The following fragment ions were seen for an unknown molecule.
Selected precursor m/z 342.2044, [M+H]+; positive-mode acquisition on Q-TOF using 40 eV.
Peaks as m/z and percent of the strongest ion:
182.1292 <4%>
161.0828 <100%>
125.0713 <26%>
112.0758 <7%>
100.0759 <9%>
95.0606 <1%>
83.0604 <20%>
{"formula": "C17H23N7O", "groups": "tertiary amine, aniline nitrogen, pyridine, morpholine, imidazole, pyrazole", "smiles": "CN1CCOC(CNc2ccnc3c2cnn3C)C1c1cncn1C"}
